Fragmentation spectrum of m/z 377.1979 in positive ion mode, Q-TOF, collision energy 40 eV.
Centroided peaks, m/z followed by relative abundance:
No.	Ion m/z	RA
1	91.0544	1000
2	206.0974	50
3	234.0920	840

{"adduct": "[M+H]+", "formula": "C22H24N4O2", "smiles": "NC(=O)CN1CCN(C(=O)c2cn(Cc3ccccc3)c3ccccc23)CC1", "name": "2-[4-(1-benzyl-1H-indole-3-carbonyl)piperazin-1-yl]acetamide"}
